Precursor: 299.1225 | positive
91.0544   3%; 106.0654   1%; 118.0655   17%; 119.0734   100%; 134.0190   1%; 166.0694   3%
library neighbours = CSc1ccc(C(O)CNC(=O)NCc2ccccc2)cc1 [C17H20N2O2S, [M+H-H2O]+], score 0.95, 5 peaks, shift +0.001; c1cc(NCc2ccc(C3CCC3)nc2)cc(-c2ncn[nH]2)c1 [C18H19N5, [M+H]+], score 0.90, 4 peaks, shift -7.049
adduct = [M+H-H2O]+
neutral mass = 316.1245
formula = C17H20N2O2S
fragments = 119.0734 C8H9N+, 118.0655 C8H8N+, 91.0544 C7H7+
smiles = CSc1ccc(C(O)CNC(=O)Nc2ccccc2C)cc1
instrument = Orbitrap ID-X
collision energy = 60% (normalized)
